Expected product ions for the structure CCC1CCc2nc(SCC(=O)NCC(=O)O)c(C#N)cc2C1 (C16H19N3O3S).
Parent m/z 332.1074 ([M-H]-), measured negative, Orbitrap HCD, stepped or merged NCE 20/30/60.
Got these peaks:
|mass|Relative|
|-----|-----|
|90.985|100|
|231.096|85|
|240.114|79|
|288.118|27|
|332.108|22|
|217.079|13|
|258.125|11|
|100.004|10|
|74.024|6|
|201.103|4|
|185.107|4|
|46.996|4|
